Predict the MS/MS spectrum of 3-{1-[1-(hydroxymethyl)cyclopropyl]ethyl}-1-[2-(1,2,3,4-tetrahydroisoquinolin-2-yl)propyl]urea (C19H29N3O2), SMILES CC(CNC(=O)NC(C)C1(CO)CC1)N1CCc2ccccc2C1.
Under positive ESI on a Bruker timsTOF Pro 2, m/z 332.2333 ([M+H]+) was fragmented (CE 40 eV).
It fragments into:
mz <- c(79.0550, 81.0708, 82.0659, 84.0452, 95.0498, 98.0972, 101.0716, 105.0706, 113.0714, 117.0704, 119.0860, 134.0970, 174.1283, 181.1338, 199.1446, 217.1340)
h <- c(61, 152, 75, 24, 32, 55, 999, 28, 593, 38, 87, 133, 400, 101, 125, 719)
